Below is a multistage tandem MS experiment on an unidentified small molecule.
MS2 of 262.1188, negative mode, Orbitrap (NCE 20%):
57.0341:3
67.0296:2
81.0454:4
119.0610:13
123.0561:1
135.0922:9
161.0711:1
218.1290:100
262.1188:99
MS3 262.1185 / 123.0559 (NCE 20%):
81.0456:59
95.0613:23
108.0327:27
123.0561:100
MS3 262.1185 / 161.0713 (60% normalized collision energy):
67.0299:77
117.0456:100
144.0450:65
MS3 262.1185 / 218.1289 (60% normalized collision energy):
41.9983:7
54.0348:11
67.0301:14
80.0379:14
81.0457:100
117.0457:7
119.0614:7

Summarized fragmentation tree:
C13H16N3O3-, minus C7H9NO2 gives C6H7N2O-
C13H16N3O3-, minus C4H7NO2 gives C9H9N2O-
C13H16N3O3-, minus CO2 gives C12H16N3O-
adduct	[M-H]-
formula	C13H17N3O3
name	rac-(2R,3R)-1-cyclopropyl-2-(1-methyl-1H-imidazol-5-yl)-6-oxopiperidine-3-carboxylic acid
smiles	Cn1cncc1C1C(C(=O)O)CCC(=O)N1C1CC1
